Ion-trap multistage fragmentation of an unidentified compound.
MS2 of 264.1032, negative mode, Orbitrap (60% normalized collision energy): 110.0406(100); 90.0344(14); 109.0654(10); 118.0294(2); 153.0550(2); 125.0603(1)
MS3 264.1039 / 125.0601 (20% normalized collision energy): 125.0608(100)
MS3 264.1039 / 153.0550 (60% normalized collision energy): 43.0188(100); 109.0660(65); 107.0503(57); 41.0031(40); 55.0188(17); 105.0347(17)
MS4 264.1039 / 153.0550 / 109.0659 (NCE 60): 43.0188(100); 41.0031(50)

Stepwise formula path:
C14H15FNO3-, minus C7H6FNO gives C7H9O2-
C14H15FNO3-, minus C6H6FN gives C8H9O3-, minus CO2 gives C7H9O-
- How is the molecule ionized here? [M-H]-
- From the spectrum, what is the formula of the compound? C14H16FNO3
- Proposed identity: 2-[(2-fluorophenyl)carbamoyl]cyclohexane-1-carboxylic acid
- Structure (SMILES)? O=C(O)C1CCCCC1C(=O)Nc1ccccc1F
